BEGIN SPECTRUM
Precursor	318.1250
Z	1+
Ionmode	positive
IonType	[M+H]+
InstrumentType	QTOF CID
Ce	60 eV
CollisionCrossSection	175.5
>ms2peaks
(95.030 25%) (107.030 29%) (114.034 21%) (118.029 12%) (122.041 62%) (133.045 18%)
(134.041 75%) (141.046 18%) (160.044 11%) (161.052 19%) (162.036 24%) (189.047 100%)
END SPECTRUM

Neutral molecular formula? C16H16FN3O3. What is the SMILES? O=C(O)CC(NC(=O)c1cnn(-c2ccccc2F)c1)C1CC1. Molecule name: 3-cyclopropyl-3-{[1-(2-fluorophenyl)-1H-pyrazol-4-yl]formamido}propanoic acid.
